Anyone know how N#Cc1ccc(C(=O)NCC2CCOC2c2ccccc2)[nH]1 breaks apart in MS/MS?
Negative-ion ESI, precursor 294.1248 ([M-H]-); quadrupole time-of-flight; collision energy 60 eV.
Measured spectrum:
64.0193 [0.06] C4H2N-;
89.0140 [0.14] C5HN2-;
90.0222 [0.13] C5H2N2-;
91.0304 [1.00] C5H3N2-
Collision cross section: 174.5
